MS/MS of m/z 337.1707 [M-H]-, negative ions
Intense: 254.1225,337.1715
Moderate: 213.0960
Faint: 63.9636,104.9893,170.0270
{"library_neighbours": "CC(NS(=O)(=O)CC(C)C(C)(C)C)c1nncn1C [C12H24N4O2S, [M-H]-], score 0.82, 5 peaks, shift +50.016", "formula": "C16H26N4O2S", "fragments": "254.1225 C13H20NO2S-, 213.0960 C11H17O2S-", "groups": "sulfonamide", "smiles": "n1ncn(C)c1C(C)NS(=O)(=O)CC12CC3CC(CC(C3)C1)C2", "name": "1-(adamantan-1-yl)-N-[1-(4-methyl-4H-1,2,4-triazol-3-yl)ethyl]methanesulfonamide", "instrument": "Bruker timsTOF Pro 2", "collision_energy": "40 eV", "ccs": "182.8"}
